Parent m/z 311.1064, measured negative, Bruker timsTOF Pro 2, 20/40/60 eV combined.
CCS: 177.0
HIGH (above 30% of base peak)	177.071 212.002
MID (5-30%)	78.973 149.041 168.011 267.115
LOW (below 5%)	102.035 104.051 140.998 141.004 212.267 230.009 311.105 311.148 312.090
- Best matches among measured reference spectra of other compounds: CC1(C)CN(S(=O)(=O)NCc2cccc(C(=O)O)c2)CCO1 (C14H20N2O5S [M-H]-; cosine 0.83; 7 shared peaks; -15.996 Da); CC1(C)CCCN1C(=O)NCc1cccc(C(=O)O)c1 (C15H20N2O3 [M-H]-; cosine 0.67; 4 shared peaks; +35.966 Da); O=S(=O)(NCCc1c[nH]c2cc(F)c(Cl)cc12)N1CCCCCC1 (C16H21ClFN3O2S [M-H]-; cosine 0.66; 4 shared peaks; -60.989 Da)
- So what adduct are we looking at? [M-H]-
- What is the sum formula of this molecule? C14H20N2O4S
- Which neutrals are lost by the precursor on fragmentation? CO2 (carbon dioxide) to 267.115
- SMILES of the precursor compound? S(=O)(=O)(NCc1cccc(C(=O)O)c1)N(CC)CC1CC1
- Name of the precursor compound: 3-({[(cyclopropylmethyl)(ethyl)sulfamoyl]amino}methyl)benzoic acid
